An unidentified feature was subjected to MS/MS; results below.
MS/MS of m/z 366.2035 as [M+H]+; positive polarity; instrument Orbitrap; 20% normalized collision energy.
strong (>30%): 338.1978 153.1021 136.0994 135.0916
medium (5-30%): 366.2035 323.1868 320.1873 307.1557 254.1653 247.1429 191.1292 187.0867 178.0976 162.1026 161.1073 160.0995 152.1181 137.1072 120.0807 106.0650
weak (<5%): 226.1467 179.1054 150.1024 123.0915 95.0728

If [M+H]+ is correct, the neutral compound is 366.2035 - 1.0073 = 365.1962 Da.
Note: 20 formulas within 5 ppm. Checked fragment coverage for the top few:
C19H23N7O -0.5 ppm, 100%
C19H31N3S2 +0.8 ppm, 73%
C18H27N3O5 +3.2 ppm, 70%
C16H24FN7O2 -3.6 ppm, 100%
Candidate C19H23N7O preferred (-0.5 ppm, RDBE 12); candidates such as C16H24FN7O2 achieve the same coverage only with more heteroatom kinds.
Consistent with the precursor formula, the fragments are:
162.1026 C9H12N3+, loss of C10H12N4O
152.1181 C8H14N3+, loss of C11H10N4O
136.0994 C8H12N2+, loss of C11H12N5O
135.0916 C8H11N2+, loss of C11H13N5O
106.0650 C7H8N+, loss of C12H16N6O
Product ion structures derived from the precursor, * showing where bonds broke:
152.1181 *NCc1cccc(N(C)C)n1
136.0994 *Cc1cccc(N(C)C)n1
135.0916 *Cc1cccc(N(C)C)n1
What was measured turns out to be Cc1nnnn1C(Cc1ccccc1)C(=O)NCc1cccc(N(C)C)n1, i.e. C19H23N7O.
